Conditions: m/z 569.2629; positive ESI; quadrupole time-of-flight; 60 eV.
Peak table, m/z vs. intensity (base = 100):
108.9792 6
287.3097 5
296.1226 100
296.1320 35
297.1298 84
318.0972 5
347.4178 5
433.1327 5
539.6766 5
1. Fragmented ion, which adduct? [2M+Na]+
2. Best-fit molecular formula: C16H19NO3
